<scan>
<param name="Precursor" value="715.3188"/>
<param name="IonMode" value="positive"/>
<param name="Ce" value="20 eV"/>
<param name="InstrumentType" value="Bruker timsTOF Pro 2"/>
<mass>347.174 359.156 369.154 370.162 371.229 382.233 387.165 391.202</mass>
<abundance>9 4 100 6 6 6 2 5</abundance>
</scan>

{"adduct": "[2M+Na]+", "formula": "C17H22N4O4", "precursor_ion": "C34H44N8NaO8+"}
